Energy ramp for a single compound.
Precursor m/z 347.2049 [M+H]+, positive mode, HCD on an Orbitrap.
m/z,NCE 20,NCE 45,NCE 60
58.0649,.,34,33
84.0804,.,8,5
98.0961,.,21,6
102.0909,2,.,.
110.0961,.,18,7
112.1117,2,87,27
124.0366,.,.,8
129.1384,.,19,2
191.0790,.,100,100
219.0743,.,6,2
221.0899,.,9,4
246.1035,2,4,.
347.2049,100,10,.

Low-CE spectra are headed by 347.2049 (C16H26F3N4O+); high-CE spectra are headed by 191.0790 (C8H10F3N2+).
{"fragments": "191.0790 C8H10F3N2+; 129.1384 C7H17N2+; 112.1117 C7H14N+; 110.0961 C7H12N+; 98.0961 C6H12N+; 58.0649 C3H8N+", "formula": "C16H25F3N4O", "smiles": "c1(CC(=O)NCC2CCCN(C)C2)c(C)nn(CC(F)(F)F)c1C"}
